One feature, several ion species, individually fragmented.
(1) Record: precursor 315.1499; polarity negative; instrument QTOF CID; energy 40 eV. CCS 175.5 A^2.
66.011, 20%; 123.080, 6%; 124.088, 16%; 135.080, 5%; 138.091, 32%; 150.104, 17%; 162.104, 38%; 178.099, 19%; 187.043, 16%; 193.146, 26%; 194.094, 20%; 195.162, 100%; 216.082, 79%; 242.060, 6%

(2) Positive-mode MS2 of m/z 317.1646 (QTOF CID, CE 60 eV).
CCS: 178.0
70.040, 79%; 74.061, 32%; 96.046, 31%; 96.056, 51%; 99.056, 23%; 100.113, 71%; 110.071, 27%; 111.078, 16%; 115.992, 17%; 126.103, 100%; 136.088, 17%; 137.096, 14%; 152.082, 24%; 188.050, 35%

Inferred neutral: 316.1572 from 315.1499 as [M-H]-, 316.1573 from 317.1646 as [M+H]+
{"formula": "C13H24N4O3S", "fragments": "from the [M-H]- precursor, 242.060 C9H12N3O3S-, 216.082 C8H14N3O2S-, 124.088 C6H10N3-, 66.011 C2N3-", "smiles": "CC(C)CNC(=O)C(C)S(=O)(=O)c1nc(C(C)(C)C)n[nH]1"}
